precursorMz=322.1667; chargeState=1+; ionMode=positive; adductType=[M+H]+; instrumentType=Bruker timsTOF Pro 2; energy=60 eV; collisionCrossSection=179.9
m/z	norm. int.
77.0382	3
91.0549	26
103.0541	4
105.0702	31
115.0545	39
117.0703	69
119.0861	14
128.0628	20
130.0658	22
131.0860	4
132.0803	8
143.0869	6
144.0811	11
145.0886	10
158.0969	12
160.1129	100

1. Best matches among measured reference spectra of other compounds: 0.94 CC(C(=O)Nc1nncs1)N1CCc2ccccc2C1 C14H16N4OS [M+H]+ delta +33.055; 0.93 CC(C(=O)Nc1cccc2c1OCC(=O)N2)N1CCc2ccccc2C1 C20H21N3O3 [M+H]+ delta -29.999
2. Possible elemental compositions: C12H24ClF4N3 (-0.2 ppm), C18H19N5O (+1.4 ppm), C14H24FNO6 (+2.0 ppm), C9H22F3N5O4 (-9.2 ppm), C18H24FNOS (+9.8 ppm); 28 CHNOPSFCl formulas within 10 ppm
3. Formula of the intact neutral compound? C18H19N5O
4. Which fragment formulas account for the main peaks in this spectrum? 160.1129 C11H14N+, 117.0703 C9H9+, 115.0545 C9H7+, 105.0702 C8H9+, 91.0549 C7H7+
5. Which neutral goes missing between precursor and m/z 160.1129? C7H6N4O
6. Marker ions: 91.0549 = benzyl/tropylium
7. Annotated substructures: amide, tertiary amine, benzene ring, pyrazole, pyrimidine
8. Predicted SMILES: CC(C(=O)Nc1ccnc2ccnn12)N1CCc2ccccc2C1
9. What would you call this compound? N-{pyrazolo[1,5-a]pyrimidin-7-yl}-2-(1,2,3,4-tetrahydroisoquinolin-2-yl)propanamide
